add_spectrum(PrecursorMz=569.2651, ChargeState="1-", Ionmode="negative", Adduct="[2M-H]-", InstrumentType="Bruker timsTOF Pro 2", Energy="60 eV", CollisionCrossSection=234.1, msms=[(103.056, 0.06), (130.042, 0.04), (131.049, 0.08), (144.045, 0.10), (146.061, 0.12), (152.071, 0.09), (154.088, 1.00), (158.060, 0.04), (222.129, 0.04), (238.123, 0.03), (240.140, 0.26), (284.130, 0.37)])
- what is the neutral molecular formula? C17H19NO3
- how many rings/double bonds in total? 9
- Detected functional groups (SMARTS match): carboxylic acid; amide; benzene ring; piperidine
- SMILES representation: O=C(O)C1CC12CCN(C(=O)C1Cc3ccccc31)CC2
